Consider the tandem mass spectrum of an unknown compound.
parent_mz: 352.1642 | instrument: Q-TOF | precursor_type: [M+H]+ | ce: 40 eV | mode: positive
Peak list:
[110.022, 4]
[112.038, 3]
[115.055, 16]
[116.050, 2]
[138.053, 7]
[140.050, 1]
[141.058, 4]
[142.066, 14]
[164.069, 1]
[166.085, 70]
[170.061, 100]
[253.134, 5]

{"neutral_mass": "351.1558", "fragments": "170.061 C11H8NO+; 166.085 C7H11F3N+; 142.066 C10H8N+", "formula": "C18H20F3N3O", "rdbe": "9", "smiles": "N#CC1(c2ccc(C(=O)NC3CCCN(CC(F)(F)F)C3)cc2)CC1"}
